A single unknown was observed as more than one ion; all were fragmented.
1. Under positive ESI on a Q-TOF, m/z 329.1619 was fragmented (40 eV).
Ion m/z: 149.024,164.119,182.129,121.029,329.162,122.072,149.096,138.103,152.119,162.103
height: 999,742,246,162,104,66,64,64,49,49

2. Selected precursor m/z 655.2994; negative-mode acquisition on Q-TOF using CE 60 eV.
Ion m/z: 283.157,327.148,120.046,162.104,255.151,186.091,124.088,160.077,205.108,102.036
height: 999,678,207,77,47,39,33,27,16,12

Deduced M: 328.1546 from 329.1619 as [M+H]+, 328.1533 from 655.2994 as [2M-H]-.
Top-ranked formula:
C17H20N4O3
Fragmentation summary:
from the [M+H]+ precursor, 164.119 C9H14N3+, 149.024 C8H5O3+, 138.103 C7H12N3+, 122.072 C6H8N3+, 121.029 C7H5O2+
Write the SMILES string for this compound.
CC(C)c1nc2n(n1)CC(NC(=O)c1cccc(C(=O)O)c1)CC2
